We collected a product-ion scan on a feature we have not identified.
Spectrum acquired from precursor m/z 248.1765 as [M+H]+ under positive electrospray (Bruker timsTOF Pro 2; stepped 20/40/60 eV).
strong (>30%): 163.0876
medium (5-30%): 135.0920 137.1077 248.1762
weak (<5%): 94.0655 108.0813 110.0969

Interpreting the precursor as [M+H]+ gives M = 248.1765 - 1.0073, i.e. 247.1692 Da.
Candidates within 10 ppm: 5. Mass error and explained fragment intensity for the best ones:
C14H21N3O +3.1 ppm, 100%
C12H26NO2P -3.6 ppm, 78%
C13H26ClNO -4.3 ppm, 76%
Note: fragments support C14H21N3O best. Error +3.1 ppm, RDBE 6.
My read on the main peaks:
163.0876 C9H11N2O+, loss of C5H11N
137.1077 C8H13N2+, loss of C6H9NO
135.0920 C8H11N2+, loss of C6H11NO
94.0655 C6H8N+, loss of C8H14N2O
Product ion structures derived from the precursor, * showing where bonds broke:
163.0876 *C(=O)Nc1c(C)cc(C)nc1C
137.1077 *Nc1c(C)cc(C)nc1C
135.0920 *Nc1c(C)cc(C)nc1C
Confirmed: C1CCC(NC(=O)Nc2c(C)cc(C)nc2C)C1 (C14H21N3O).
